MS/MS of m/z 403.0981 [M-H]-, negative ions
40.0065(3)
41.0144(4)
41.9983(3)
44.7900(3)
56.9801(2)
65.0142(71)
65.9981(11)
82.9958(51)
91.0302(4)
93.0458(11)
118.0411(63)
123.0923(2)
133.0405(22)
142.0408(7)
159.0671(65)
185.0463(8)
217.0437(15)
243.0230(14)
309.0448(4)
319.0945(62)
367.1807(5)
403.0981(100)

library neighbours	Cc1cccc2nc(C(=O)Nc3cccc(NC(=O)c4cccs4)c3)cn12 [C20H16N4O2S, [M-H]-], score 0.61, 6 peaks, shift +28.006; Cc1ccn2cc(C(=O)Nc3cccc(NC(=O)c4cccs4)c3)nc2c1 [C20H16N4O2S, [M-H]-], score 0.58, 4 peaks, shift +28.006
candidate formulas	C20H16N6O2S (-0.4 ppm), C18H18FN4O4P (+1.0 ppm), C27H16O4 (+1.3 ppm); 103 CHNOPSFCl formulas within 5 ppm
formula	C20H16N6O2S
diagnostic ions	41.9983 = cyanate
groups	amide; benzene ring; pyridine; thiophene; pyrazole
smiles	Nc1c(C(=O)Nc2cccc(NC(=O)c3cccs3)c2)cnn1-c1ccccn1
instrument	Orbitrap ID-X, MSn scans merged into one pseudo-MS2
collision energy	stepped or merged NCE 20/30/40/60
